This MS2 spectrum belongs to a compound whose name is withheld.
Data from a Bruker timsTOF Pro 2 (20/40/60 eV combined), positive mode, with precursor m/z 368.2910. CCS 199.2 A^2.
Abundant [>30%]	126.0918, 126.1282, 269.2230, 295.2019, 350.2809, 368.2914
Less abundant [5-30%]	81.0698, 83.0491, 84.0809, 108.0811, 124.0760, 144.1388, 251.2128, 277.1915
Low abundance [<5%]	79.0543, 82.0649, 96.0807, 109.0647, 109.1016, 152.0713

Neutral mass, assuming [M+H]+: 368.2910 - 1.0073 = 367.2837 Da.
A 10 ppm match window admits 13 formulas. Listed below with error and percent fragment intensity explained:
C20H37N3O3 +0.6 ppm, 94%
C18H39F2N3S +1.2 ppm, 35%
C14H38N7O2P +3.4 ppm, 67%
C13H34FN9O2 +4.8 ppm, 49%
C16H33N9O +7.9 ppm, 55%
Formula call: C20H37N3O3 | +0.6 ppm | RDBE 4
Peak-by-peak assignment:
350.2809 C20H36N3O2+, loss of water (H2O)
295.2019 C16H27N2O3+, loss of C4H11N
277.1915 C16H25N2O2+, loss of C4H13NO
269.2230 C15H29N2O2+, loss of C5H9NO
251.2128 C15H27N2O+, loss of C5H11NO2
144.1388 C8H18NO+, loss of C12H20N2O2
126.1282 C8H16N+, loss of C12H22N2O3
126.0918 C7H12NO+, loss of C13H26N2O2
84.0809 C5H10N+, loss of C15H28N2O3; tetrahydropyridinium (piperidine type)
Cleaved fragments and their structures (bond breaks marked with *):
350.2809 *C1(CCC)CCN(C(=O)CC2CCCN(C(=O)NCC(C)C)C2)CC1
295.2019 *C(=O)N1CCCC(CC(=O)N2CCC(O)(CCC)CC2)C1
277.1915 *C(=O)N1CCCC(CC(=O)N2CCC(*)(CCC)CC2)C1
269.2230 *N1CCCC(CC(=O)N2CCC(O)(CCC)CC2)C1
Compound: CCCC1(O)CCN(C(=O)CC2CCCN(C(=O)NCC(C)C)C2)CC1; Formula: C20H37N3O3
Spatial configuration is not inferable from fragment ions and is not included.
